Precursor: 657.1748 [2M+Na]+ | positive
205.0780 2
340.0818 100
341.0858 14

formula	C14H12FN5O3
rdbe	11
instrument	Bruker timsTOF Pro 2
collision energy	stepped 20/40/60 eV
ccs	225.0
